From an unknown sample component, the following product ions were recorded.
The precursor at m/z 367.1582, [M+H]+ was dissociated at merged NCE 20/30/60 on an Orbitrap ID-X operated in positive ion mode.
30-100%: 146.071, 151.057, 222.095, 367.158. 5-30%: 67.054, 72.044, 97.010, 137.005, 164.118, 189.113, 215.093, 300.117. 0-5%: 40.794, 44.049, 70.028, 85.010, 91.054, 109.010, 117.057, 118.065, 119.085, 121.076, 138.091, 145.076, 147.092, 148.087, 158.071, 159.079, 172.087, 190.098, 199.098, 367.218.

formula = C20H22N4OS
smiles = O=C(NCCn1cc(-c2cccnc2)cn1)C1(c2cccs2)CCCC1
